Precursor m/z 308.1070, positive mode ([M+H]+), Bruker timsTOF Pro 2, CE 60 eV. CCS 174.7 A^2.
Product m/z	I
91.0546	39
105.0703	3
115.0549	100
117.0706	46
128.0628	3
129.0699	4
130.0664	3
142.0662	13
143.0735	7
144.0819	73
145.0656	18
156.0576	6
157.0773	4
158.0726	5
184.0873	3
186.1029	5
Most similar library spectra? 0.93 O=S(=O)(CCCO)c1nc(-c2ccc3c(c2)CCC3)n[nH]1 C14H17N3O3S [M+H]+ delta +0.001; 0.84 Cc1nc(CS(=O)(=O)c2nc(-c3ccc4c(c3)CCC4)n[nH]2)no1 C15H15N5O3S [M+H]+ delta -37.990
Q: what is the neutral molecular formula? C14H17N3O3S
Formula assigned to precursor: C14H18N3O3S+
Can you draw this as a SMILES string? CC(O)CS(=O)(=O)c1nc(-c2ccc3c(c2)CCC3)n[nH]1
